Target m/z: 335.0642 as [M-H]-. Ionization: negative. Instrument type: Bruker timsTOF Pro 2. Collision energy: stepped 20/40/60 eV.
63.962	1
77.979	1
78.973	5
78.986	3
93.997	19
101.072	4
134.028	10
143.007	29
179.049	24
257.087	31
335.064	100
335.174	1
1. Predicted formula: C13H18ClFN2O3S
2. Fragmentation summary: 257.087 C12H15ClFN2O-, 179.049 C5H11N2O3S-, 143.007 C7H5ClF-, 134.028 C4H8NO2S-, 93.997 CH4NO2S-
3. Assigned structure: CC(C)(NS(C)(=O)=O)C(=O)NCCc1ccc(F)cc1Cl
